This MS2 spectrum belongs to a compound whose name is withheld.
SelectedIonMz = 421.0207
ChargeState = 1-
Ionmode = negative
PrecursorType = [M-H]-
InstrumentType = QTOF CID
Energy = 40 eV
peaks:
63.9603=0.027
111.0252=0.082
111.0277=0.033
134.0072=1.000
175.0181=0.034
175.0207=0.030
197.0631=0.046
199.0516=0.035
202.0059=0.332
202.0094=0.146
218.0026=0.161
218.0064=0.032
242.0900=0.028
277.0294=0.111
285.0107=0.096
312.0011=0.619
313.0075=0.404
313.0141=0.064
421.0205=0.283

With [M-H]- as the ion type, we get M = 421.0207 + 1.0073 = 422.0280.
335 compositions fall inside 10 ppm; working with C17H15ClN4O3S2 (+1.3 ppm; RDBE 12).
Assigned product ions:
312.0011 C15H7ClN3OS-, loss of C2H7NO2S
202.0094 C8H9ClNOS-, loss of C9H5N3O2S
134.0072 C7H4NS-, loss of C10H10ClN3O3S
Substructure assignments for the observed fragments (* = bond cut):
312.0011 *c1ccc(Cl)c(C(=O)Nc2nc(-c3ccccn3)cs2)c1
Verdict: CN(C)S(=O)(=O)c1ccc(Cl)c(C(=O)Nc2nc(-c3ccccn3)cs2)c1 (formula C17H15ClN4O3S2).
